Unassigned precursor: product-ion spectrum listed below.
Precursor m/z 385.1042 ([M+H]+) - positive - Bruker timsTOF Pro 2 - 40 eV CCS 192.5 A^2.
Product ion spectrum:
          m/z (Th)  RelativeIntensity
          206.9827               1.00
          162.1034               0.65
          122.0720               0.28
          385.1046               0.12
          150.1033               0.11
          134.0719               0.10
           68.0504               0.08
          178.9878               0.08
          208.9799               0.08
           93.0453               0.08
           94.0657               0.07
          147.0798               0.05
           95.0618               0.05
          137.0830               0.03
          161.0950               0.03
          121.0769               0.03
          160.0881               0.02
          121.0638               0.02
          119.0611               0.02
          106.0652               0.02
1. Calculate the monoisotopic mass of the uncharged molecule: 384.0965
2. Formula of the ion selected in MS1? C17H17ClF3N4O+
3. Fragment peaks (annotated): 206.9827 C8H3ClF3O+; 178.9878 C7H3ClF3+
4. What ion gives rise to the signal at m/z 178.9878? C7H3ClF3+
5. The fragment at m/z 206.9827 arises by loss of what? C9H14N4
6. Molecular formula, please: C17H16ClF3N4O
7. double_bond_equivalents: 10
8. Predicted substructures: amide, benzene ring, trifluoromethyl, aryl chloride
9. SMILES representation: O=C(NCc1nnc(C2CC2)n1C1CC1)c1cc(Cl)cc(C(F)(F)F)c1
